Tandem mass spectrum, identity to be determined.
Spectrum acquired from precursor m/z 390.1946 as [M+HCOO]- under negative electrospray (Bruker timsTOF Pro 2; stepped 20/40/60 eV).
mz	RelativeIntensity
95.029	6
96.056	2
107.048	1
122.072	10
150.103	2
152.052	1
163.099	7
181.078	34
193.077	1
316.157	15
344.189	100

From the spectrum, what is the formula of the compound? C18H24FN5O
Annotated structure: CCn1cnnc1C1CCCN(CC(=O)NCc2ccc(F)cc2)C1
